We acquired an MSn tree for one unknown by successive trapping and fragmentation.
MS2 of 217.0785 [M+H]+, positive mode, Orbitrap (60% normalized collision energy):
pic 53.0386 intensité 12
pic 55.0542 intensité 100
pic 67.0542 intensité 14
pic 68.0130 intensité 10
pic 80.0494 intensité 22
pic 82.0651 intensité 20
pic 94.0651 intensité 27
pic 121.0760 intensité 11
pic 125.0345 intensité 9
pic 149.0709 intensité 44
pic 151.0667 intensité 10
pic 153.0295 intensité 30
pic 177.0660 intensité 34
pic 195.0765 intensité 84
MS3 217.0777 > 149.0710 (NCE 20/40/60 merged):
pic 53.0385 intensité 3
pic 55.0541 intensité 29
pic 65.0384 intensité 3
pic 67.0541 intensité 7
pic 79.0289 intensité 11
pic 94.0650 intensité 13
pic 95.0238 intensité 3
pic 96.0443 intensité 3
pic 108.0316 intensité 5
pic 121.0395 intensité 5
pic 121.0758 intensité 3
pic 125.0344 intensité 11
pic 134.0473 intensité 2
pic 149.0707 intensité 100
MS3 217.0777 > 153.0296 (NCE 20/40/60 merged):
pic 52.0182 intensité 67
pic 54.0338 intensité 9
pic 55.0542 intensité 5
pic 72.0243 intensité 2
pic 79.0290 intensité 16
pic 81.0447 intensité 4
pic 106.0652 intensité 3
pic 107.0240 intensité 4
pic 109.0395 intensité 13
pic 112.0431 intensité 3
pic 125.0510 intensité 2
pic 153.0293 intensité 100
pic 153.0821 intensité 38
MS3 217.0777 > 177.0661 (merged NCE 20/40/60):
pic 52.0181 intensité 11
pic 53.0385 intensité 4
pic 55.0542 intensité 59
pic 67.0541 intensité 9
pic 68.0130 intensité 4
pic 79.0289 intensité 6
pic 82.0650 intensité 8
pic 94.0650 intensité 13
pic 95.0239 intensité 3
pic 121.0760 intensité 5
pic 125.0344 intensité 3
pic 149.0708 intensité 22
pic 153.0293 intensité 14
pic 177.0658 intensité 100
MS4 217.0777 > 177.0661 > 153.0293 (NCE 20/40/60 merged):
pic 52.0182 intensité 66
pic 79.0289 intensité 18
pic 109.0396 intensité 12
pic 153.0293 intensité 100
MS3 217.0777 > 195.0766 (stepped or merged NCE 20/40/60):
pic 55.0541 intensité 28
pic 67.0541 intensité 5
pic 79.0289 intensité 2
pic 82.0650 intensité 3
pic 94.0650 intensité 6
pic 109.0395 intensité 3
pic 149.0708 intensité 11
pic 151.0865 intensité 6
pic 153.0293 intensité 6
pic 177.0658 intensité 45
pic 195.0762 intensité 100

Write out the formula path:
C9H11F2N2O2+ -(CH2F2O)-> C8H9N2O+
C9H11F2N2O2+ -(F2H2)-> C9H9N2O2+
Question: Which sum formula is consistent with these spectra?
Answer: C9H10F2N2O2
Question: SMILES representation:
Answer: O=C(O)c1c(C(F)F)nc2n1CCCC2
